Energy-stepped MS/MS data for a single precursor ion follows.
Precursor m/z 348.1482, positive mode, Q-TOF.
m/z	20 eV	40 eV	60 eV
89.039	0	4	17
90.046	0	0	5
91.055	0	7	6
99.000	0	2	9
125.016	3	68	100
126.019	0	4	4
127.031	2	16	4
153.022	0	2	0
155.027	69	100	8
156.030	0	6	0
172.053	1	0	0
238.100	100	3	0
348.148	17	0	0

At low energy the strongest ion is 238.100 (C13H17ClNO+), but at high energy 125.016 (C7H6Cl+) outgrows it.
adduct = [M+H]+
fragments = 238.100 C13H17ClNO+; 155.027 C8H8ClO+; 127.031 C7H8Cl+; 125.016 C7H6Cl+; 89.039 C7H5+
formula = C18H22ClN3O2
smiles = COc1cccc(Cl)c1CNC1(c2noc(C3CC3)n2)CCCC1
